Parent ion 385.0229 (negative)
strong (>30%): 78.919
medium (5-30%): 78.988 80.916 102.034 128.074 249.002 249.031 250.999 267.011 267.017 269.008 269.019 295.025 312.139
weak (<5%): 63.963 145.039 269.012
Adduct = [M-H]-
Formula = C15H19BrN2O3S
Fragments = 78.988 CH3O2S-; 78.919 Br-; 63.963 O2S-
Smiles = O=C(CN1CCS(=O)(=O)CC1)NC1(c2ccc(Br)cc2)CC1
Instrument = Bruker timsTOF Pro 2
Collision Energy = 40 eV
Ccs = 180.8
